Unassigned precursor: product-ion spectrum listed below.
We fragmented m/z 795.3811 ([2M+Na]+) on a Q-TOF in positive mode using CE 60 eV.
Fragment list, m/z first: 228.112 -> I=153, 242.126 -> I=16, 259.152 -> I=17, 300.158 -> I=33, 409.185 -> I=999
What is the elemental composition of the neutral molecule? C20H26N4O4. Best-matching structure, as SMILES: CC(C)NC(=O)c1cnn2c1CC(CNC(=O)COc1ccc(O)cc1)CC2.
